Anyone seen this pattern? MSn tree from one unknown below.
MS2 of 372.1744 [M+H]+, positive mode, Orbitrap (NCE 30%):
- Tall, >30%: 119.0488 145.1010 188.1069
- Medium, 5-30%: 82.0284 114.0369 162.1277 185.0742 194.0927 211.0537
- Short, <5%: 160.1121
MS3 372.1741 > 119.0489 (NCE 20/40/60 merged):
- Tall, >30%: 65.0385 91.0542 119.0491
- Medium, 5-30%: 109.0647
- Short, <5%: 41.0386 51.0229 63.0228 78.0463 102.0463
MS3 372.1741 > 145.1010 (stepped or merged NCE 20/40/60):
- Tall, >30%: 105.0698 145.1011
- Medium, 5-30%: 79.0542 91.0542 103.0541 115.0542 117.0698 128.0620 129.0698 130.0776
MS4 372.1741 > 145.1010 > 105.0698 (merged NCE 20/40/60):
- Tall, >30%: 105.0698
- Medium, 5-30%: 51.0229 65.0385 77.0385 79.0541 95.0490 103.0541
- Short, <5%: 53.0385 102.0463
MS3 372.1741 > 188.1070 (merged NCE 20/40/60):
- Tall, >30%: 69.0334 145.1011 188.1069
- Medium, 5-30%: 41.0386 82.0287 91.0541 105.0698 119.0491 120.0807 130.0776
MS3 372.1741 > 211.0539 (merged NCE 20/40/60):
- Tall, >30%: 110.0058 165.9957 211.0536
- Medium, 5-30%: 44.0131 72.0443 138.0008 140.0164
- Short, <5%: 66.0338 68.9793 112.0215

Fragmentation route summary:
C20H26N3O2S+ -(C9H13N3O2S)-> C11H13+ -(C3H4)-> C8H9+
C20H26N3O2S+ -(C8H12N2OS)-> C12H14NO+
C20H26N3O2S+ -(C11H15N)-> C9H11N2O2S+
Question: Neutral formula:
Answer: C20H25N3O2S
Question: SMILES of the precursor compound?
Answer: s1c(C(=O)NCC)cc(NC(=O)N2CCCC2c2cccc(C)c2)c1C
